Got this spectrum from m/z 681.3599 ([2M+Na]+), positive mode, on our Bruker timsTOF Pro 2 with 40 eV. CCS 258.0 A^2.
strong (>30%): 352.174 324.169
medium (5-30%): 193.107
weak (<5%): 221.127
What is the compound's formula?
C17H23N5O2
What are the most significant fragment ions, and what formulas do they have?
352.174 C17H23N5NaO2+
SMILES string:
n1nc(-c2ccccc2)nn1CCCC(=O)N1CC(C(C)(C)O)C1
